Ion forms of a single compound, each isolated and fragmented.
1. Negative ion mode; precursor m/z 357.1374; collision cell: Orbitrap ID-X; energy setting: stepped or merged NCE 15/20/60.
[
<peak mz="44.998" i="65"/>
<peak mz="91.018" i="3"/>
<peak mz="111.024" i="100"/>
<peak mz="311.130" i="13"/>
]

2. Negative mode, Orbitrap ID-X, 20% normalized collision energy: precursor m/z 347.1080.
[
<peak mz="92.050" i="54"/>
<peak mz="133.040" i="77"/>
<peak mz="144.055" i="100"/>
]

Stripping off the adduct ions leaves 312.1392 from 357.1374 as [M+HCOO]-, 312.1386 from 347.1080 as [M+Cl]-.
Formula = C17H17FN4O
Smiles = Fc1ccc(OCCNc2nccn3nc(C4CC4)cc23)cc1
Name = 2-cyclopropyl-N-[2-(4-fluorophenoxy)ethyl]pyrazolo[1,5-a]pyrazin-4-amine
